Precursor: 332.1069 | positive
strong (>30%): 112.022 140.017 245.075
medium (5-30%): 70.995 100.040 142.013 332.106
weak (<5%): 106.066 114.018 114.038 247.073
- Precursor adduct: [M+H]+
- What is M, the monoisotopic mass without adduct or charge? 331.0991
- Identify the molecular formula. C16H17N3O3S
- Resolved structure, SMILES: C1CN(Cc2ccc(NC(=O)c3sc(C)nc3C)cc2)C(=O)O1
- MS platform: Bruker timsTOF Pro 2
- Which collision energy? stepped 20/40/60 eV
- Collision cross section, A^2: 170.9
